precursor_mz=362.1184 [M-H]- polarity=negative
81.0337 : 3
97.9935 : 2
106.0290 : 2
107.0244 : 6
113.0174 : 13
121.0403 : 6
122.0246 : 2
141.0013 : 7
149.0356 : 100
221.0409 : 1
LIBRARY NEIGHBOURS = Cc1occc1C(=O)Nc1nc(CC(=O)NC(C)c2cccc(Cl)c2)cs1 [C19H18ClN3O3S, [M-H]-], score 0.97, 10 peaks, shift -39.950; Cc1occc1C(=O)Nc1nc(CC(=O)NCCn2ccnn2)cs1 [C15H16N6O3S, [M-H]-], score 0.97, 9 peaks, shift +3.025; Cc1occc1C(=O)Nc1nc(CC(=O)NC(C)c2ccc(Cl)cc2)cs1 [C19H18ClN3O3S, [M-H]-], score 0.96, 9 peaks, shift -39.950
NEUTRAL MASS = 363.1253
FORMULA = C17H21N3O4S
PRECURSOR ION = C17H20N3O4S-
FRAGMENTS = 113.0174 C4H5N2S-
RDBE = 9
GROUPS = amide, furan, thiazole
SMILES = Cc1occc1C(=O)Nc1nc(CC(=O)NC(C)C2CCOC2)cs1
INSTRUMENT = Bruker timsTOF Pro 2
COLLISION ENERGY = 60 eV
CCS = 186.7
